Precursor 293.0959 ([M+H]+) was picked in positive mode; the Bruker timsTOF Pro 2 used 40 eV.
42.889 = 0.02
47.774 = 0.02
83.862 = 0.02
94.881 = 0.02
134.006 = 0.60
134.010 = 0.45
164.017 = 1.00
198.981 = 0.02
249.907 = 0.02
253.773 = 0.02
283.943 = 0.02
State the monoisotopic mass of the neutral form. 292.0882. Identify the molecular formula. C14H16N2O3S. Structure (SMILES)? c12ccn(CC(=O)NC3CCOCC3)c(=O)c1ccs2.
